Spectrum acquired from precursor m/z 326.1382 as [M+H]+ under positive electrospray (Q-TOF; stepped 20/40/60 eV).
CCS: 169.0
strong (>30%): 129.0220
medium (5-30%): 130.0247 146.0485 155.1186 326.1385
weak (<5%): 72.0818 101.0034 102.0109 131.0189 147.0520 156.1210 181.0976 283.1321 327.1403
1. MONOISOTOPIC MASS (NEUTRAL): 325.1306
2. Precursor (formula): C14H21ClN5O2+
3. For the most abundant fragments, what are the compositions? 155.1186 C8H15N2O+, 146.0485 C5H9ClN3+, 129.0220 C5H6ClN2+
4. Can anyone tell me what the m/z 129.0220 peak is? C5H6ClN2+
5. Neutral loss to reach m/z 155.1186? C6H6ClN3O
6. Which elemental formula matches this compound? C14H20ClN5O2
7. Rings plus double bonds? 7
8. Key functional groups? lactam; urea; pyrazole; aryl chloride
9. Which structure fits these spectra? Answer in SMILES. N1(C2CC2)CC(CNC(=O)NCc2nn(C)cc2Cl)CC1=O
